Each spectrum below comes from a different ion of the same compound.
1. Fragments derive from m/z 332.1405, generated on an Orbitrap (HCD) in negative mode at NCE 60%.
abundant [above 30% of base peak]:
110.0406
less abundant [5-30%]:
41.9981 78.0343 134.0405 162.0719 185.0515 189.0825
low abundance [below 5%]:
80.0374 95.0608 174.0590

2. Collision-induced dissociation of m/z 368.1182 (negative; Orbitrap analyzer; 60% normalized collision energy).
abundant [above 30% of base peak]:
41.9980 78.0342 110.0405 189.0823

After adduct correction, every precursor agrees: 333.1478 from 332.1405 as [M-H]-, 333.1488 from 368.1182 as [M+Cl]-.
FORMULA: C17H20FN3O3
FRAGMENTS: from the [M-H]- precursor, 189.0825 C11H10FN2-, 185.0515 C11H6FN2-, 174.0590 C10H7FN2-, 78.0343 C5H4N-, 41.9981 CNO-
SMILES: CCc1c(C(=O)NCC(C)CC(=O)O)cnn1-c1ccc(F)cc1
